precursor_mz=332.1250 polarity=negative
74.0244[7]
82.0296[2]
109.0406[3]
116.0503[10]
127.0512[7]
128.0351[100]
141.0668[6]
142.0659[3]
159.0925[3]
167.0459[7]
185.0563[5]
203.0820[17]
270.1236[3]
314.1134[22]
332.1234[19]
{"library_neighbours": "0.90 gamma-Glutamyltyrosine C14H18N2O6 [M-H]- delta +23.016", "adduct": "[M-H]-", "neutral_mass": "333.1325", "candidate_formulas": "C16H19N3O5 (-0.6 ppm), C16H25ClFNOS (-2.0 ppm), C13H20FN3O6 (-4.0 ppm); 24 CHNOPSFCl formulas within 5 ppm", "formula": "C16H19N3O5", "class": "Amino acids, peptides, and analogues", "smiles": "NC(CCC(=O)NC(Cc1c[nH]c2ccccc12)C(=O)O)C(=O)O", "name": "Bestim", "instrument": "Orbitrap ID-X, MSn scans merged into one pseudo-MS2", "collision_energy": "merged NCE 15/20/40/60"}
